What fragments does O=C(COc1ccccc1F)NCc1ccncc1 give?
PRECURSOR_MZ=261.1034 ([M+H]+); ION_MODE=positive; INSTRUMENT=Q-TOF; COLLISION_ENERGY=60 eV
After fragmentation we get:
[80.050, 999] <C5H6N+>,[107.061, 997] <C6H7N2+>,[93.058, 744] <C6H7N+>,[120.045, 347] <C7H6NO+>,[92.050, 273] <C6H6N+>,[106.066, 121],[79.042, 78] <C5H5N+>,[78.034, 40] <C5H4N+>
Ion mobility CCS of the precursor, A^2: 164.5
